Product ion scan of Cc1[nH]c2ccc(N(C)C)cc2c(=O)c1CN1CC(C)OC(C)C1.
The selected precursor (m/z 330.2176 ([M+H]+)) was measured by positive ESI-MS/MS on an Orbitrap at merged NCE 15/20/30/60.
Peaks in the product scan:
peak_mz  Relative intensity  label
67.0538  21  C5H7+
84.0803  97  C5H10N+
178.1225  38
187.1227  58  C12H15N2+
200.0943  31  C12H12N2O+
215.1179  1000  C13H15N2O+
330.2183  58  C19H28N3O2+
